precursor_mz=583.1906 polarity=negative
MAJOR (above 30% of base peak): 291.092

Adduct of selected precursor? [2M-H]-. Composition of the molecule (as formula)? C13H16N4O2S. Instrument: Bruker timsTOF Pro 2. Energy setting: 20 eV. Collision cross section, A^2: 231.1.
